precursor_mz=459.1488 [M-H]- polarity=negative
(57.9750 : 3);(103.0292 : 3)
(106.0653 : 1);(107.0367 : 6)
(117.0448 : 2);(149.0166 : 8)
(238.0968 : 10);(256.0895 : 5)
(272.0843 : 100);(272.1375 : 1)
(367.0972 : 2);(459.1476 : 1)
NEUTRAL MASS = 460.1569
FORMULA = C25H24N4O3S
PRECURSOR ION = C25H23N4O3S-
SMILES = O(C)c1ccc(N2C(=O)C(CC(=O)Nc3cccc(C)c3)N(Cc3ccncc3)C2=S)cc1
INSTRUMENT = Orbitrap ID-X
COLLISION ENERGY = NCE 15/20/60 merged
